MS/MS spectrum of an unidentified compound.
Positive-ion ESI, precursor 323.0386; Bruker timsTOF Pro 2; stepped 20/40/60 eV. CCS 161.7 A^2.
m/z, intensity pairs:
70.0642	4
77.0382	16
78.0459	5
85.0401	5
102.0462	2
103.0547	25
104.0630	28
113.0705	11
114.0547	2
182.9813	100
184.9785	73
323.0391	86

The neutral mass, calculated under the [M+H-NH3]+ assumption, is 323.0386 + 16.0193 = 339.0579 Da.
Elemental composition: C14H18BrN3O2, -1.1 ppm, RDBE 7.
Product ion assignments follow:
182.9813 C8H8Br+, loss of C6H8N2O2
113.0705 C5H9N2O+, loss of C9H7BrO
104.0630 C8H8+, loss of C6H8BrN2O2
103.0547 C8H7+, loss of C6H9BrN2O2
77.0382 C6H5+, loss of C8H11BrN2O2; phenyl
The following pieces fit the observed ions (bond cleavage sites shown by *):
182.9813 *Cc1ccc(C)c(Br)c1
113.0705 *C1CCN(C(N)=O)C1
104.0630 *Cc1ccc(C)c(*)c1
103.0547 *Cc1ccc(C)c(*)c1
Candidate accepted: Cc1ccc(CC(=O)NC2CCN(C(N)=O)C2)cc1Br, C14H18BrN3O2.
